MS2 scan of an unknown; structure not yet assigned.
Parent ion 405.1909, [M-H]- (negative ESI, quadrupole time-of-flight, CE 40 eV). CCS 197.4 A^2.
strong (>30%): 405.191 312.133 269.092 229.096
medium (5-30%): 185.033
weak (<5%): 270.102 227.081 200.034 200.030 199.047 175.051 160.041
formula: C21H25F3N4O
smiles: CC1c2cccn2CCN1CC(=O)Nc1cc(C(F)(F)F)ccc1N1CCCC1
